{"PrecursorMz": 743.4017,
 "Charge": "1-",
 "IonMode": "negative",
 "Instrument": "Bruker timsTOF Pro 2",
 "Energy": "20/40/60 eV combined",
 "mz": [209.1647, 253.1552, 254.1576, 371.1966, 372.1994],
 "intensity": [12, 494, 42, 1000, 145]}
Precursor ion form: [2M-H]-
Composition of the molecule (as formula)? C21H28N2O4
Putative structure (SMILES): O=C(O)CCC1CCCN(C(=O)C2CCCN2C(=O)Cc2ccccc2)C1
